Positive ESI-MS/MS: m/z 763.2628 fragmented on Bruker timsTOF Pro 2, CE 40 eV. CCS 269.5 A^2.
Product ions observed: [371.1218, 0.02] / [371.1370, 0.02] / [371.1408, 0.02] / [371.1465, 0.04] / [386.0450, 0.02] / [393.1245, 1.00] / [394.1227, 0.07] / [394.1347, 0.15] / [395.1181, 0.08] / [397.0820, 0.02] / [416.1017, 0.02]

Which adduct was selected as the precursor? [2M+Na]+
Monoisotopic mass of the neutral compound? 370.1351
Best-fit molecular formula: C20H22N2O3S
Annotate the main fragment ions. 393.1245 C20H22N2NaO3S+
What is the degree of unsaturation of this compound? 11
